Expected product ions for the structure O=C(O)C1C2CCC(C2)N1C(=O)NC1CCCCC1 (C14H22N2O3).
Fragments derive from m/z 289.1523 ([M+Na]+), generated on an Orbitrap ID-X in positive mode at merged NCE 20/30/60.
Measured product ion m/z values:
n | M/Z | Relative | Annotation
1 | 118.0625 | 14 | C6H9NNa+
2 | 164.0681 | 89 | C7H11NNaO2+
3 | 190.0475 | 13 | C8H9NNaO3+
4 | 289.1521 | 100 | C14H22N2NaO3+
